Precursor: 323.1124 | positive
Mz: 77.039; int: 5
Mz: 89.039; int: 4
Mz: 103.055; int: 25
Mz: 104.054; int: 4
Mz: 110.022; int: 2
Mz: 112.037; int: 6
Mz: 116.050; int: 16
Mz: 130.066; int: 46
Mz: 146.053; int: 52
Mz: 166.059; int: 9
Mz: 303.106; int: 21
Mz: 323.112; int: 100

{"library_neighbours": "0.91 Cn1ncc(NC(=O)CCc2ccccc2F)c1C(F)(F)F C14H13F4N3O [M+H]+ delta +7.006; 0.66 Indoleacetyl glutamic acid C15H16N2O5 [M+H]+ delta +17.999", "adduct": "[M+H]+", "candidate_formulas": "C15H13F3N4O (+3.0 ppm), C10H20F2O9 (-7.5 ppm), C11H20Cl2N6O (-7.6 ppm); 63 CHNOPSFCl formulas within 10 ppm", "formula": "C15H13F3N4O", "smiles": "Cn1ncc(NC(=O)CCc2ccc(C#N)cc2)c1C(F)(F)F", "instrument": "Bruker timsTOF Pro 2", "collision_energy": "stepped 20/40/60 eV", "ccs": "165.3"}
